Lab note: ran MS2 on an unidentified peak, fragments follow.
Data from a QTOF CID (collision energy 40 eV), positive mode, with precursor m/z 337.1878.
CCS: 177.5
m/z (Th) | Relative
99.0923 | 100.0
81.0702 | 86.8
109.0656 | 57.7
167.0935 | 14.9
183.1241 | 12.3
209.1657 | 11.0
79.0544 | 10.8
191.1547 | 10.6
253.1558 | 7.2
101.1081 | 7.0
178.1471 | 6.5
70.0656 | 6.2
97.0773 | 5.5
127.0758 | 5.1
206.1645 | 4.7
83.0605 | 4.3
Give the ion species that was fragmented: [M+H]+. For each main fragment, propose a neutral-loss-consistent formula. 183.1241 C8H15N4O+, 167.0935 C7H11N4O+, 109.0656 C7H9O+, 99.0923 C5H11N2+, 81.0702 C6H9+. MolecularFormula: C16H24N4O4. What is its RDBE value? 7. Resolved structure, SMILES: o1nc(CN2CCN(C(=O)C3(C(=O)O)CCCCC3)CC2)nc1C.
